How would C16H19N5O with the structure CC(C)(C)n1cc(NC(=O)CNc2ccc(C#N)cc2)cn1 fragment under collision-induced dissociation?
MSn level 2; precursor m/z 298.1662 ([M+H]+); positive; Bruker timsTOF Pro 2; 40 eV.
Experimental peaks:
84.057	135	C3H6N3+
96.057	88	C4H6N3+
104.050	36	C7H6N+
131.061	999	C8H7N2+
242.104	35	C12H12N5O+
